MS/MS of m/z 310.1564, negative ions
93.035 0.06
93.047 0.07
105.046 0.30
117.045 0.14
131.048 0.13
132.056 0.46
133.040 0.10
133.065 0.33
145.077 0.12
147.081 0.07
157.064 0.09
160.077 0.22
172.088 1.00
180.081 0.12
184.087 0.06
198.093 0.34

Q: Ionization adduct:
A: [M-H]-
Q: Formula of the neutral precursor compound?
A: C18H21N3O2
Q: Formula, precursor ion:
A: C18H20N3O2-
Q: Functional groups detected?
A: methoxy, tertiary amine, benzene ring, pyrrolidine, imidazole
Q: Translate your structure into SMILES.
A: c1(C2CC(OC)CN2CC2=Cc3ccccc3OC2)ncc[nH]1
Q: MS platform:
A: Bruker timsTOF Pro 2
Q: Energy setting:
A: 40 eV
Q: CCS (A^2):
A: 175.4
